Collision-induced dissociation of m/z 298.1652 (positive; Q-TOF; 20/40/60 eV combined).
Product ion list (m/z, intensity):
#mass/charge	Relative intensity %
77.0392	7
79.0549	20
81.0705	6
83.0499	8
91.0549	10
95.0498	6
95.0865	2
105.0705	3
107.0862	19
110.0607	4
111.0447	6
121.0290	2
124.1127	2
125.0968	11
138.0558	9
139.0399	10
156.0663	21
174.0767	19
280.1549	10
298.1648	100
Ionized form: [M+H]+
Assigned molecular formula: C15H23NO5
Putative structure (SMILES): O=C(NC1CCCC2OCCC12)C1=CC(O)C(O)C(O)C1
